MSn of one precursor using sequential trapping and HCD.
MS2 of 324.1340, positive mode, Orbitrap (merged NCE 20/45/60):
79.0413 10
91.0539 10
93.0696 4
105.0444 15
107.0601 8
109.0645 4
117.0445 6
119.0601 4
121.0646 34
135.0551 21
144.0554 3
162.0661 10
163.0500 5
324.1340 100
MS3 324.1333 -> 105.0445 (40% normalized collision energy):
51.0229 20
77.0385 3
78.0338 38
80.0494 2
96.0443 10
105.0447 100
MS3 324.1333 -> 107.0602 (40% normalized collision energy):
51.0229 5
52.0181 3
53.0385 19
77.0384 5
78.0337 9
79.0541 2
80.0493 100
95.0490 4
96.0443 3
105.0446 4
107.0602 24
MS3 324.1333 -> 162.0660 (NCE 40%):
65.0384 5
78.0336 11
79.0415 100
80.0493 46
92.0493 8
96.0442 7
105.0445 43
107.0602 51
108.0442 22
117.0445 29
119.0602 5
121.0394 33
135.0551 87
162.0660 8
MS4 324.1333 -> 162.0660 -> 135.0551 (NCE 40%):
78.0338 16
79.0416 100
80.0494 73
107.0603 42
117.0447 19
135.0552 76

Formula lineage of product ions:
C18H18N3O3+ -(C12H13NO3)-> C6H5N2+
C18H18N3O3+ -(C10H10O2)-> C8H8N3O+ -(CHN)-> C7H7N2O+
ADDUCT: [M+H]+
FORMULA: C18H17N3O3
SMILES: COc1ccccc1CCC(=O)Nc1cc(-c2cccnc2)no1
NAME: 3-(2-METHOXYPHENYL)-N-[3-(PYRIDIN-3-YL)-1,2-OXAZOL-5-YL]PROPANAMIDE
